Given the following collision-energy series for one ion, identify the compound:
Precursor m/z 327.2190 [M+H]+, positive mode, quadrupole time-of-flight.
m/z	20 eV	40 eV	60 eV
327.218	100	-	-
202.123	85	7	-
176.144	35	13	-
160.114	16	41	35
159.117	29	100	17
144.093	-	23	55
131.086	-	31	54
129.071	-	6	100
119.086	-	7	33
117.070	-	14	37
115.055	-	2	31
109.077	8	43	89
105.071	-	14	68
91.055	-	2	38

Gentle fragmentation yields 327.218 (C19H27N4O+) as the main ion, while stronger fragmentation makes 129.071 (C10H9+) the main ion.
{"fragments": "202.123 C13H16NO+, 176.144 C12H18N+, 160.114 C11H14N+, 159.117 C12H15+, 144.093 C11H12+, 131.086 C10H11+, 129.071 C10H9+, 119.086 C9H11+", "formula": "C19H26N4O", "smiles": "CC(C)c1cccc2c1CCN(C(=O)NCCc1ccnn1C)C2"}
